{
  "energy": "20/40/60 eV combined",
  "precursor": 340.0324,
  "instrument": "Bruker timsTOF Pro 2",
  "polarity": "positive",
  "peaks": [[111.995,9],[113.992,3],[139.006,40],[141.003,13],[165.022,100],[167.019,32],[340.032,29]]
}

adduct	[M+H]+
candidate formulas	C14H11ClFN3O2S (+2.0 ppm), C12H7F6N3S (-4.0 ppm), C9H14ClN5O3S2 (+7.3 ppm), C11H6F5N3O4 (-8.0 ppm); 105 CHNOPSFCl formulas within 10 ppm
formula	C14H11ClFN3O2S
fragments	165.022 C8H6ClN2+
smiles	c1(S(=O)(=O)NCc2cn3cc(Cl)ccc3n2)ccc(F)cc1
